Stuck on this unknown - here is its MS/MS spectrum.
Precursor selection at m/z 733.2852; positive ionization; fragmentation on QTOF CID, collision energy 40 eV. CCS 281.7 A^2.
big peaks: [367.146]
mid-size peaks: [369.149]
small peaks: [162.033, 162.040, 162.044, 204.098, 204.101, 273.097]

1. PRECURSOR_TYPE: [2M+H]+
2. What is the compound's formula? C21H19FN2O3
3. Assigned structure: O=C(c1cc(-c2cccc(F)c2)no1)N1CCC(c2ccc(O)cc2)CC1
